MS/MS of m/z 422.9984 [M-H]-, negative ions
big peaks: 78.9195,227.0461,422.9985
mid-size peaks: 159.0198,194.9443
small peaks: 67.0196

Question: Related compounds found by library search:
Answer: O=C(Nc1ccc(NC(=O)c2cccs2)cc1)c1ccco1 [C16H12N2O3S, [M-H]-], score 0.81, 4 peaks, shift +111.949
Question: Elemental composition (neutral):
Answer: C20H13BrN2O4
Question: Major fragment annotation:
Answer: 227.0461 C12H7N2O3-, 194.9443 C8H4BrO-, 159.0198 C8H3N2O2-, 78.9195 Br-
Question: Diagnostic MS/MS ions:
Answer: 78.9195 = bromide
Question: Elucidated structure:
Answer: O=C(Nc1cccc(NC(=O)c2cc3cccc(Br)c3o2)c1)c1ccco1
Question: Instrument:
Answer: Bruker timsTOF Pro 2
Question: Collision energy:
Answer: 20/40/60 eV combined
Question: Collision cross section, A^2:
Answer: 200.3
